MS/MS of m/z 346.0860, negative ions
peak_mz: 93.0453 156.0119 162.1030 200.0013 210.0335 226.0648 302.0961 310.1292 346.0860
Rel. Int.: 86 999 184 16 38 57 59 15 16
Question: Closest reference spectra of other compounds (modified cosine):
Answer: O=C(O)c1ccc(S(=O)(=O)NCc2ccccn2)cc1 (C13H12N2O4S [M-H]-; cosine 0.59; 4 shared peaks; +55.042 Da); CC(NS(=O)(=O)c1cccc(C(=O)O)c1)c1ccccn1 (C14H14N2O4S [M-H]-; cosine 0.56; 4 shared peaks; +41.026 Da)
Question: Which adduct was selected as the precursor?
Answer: [M-H]-
Question: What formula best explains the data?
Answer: C16H17N3O4S
Question: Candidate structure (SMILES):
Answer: Cc1ncc2c(n1)CCC(NS(=O)(=O)c1cccc(C(=O)O)c1)C2
Question: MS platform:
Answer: Orbitrap ID-X
Question: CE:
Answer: NCE 30
